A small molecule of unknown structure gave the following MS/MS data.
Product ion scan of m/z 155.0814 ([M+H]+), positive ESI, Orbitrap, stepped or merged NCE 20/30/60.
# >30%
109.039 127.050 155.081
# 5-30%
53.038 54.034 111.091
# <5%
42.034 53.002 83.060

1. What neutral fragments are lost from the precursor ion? C2H4 (ethylene) to 127.050, CO2 (carbon dioxide) to 111.091
2. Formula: C7H10N2O2
3. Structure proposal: CCn1nc(C)cc1C(=O)O
